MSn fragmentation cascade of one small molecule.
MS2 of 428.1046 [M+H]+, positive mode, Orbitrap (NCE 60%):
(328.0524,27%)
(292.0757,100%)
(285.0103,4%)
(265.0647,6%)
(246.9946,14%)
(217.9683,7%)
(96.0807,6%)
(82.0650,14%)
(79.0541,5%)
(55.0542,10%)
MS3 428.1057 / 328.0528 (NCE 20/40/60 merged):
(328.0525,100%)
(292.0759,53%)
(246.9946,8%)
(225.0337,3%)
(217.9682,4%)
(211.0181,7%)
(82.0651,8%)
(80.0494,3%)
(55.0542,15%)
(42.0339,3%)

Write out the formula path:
C18H21Cl2FN5O2+, minus C5H8O2 gives C13H13Cl2FN5+
FORMULA	C18H20Cl2FN5O2
SMILES	CC(C)(C)OC(=O)N1C2CCC1CN(c1nc(Cl)nc3c(F)c(Cl)ncc13)C2
NAME	TERT-BUTYL 3-(2,7-DICHLORO-8-FLUOROPYRIDO[4,3-D]PYRIMIDIN-4-YL)-3,8-DIAZABICYCLO[3.2.1]OCTANE-8-CARBOXYLATE
